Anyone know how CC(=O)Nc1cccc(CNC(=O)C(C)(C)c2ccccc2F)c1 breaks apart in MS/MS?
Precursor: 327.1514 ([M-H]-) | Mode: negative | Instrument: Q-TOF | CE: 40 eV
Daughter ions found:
131.061 (157, C8H7N2-), 132.045 (54, C8H6NO-), 145.053 (207, C9H7NO-), 147.067 (199, C9H9NO-), 158.061 (28, C10H8NO-), 160.077 (999, C10H10NO-), 161.071 (31, C9H9N2O-), 173.070 (22, C10H9N2O-), 173.073 (26), 189.065 (46, C10H9N2O2-), 265.134 (30, C17H17N2O-), 307.143 (83, C19H19N2O2-)
